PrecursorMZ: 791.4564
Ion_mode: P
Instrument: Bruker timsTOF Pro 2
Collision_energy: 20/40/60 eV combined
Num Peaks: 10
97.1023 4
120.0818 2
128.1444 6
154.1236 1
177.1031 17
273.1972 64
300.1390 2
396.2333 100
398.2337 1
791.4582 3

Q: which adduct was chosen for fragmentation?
[2M+H]+
Which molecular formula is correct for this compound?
C20H33N3O3S
Exercise: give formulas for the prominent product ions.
273.1972 C17H25N2O+; 177.1031 C10H13N2O+; 128.1444 C8H18N+; 97.1023 C7H13+
Give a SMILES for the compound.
N(C(C)C)S(=O)(=O)Cc1ccc(CNC(=O)N(C)C2CCC(C)CC2)cc1
Library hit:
1-methyl-1-(4-methylcyclohexyl)-3-[(4-{[(propan-2-yl)sulfamoyl]methyl}phenyl)methyl]urea
